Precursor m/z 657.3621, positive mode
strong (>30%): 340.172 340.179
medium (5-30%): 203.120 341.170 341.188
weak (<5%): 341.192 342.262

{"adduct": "[2M+Na]+", "formula": "C16H23N5O2", "instrument": "Bruker timsTOF Pro 2", "collision_energy": "40 eV", "ccs": "243.1"}
